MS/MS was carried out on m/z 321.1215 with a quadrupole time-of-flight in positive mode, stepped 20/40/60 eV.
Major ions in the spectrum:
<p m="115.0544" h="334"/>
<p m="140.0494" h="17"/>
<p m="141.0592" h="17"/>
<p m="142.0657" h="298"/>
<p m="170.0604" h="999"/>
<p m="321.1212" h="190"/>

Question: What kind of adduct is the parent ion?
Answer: [M+H-NH3]+
Question: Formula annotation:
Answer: C17H18F3N3O
Question: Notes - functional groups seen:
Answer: amide, primary amine, benzene ring, pyridine, piperidine, trifluoromethyl
Question: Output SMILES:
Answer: Cc1ccc2cccc(C(=O)N3CC(N)CCC3C(F)(F)F)c2n1
Question: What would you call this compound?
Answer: 1-(2-methylquinoline-8-carbonyl)-6-(trifluoromethyl)piperidin-3-amine
